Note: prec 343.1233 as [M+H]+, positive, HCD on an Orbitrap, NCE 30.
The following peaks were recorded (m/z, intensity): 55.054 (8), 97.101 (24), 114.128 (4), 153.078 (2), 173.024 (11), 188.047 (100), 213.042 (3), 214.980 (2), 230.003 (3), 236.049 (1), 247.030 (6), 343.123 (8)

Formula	C16H23ClN2O2S
Smiles	COc1cc(NC(=S)NC2CCCCCC2)c(OC)cc1Cl
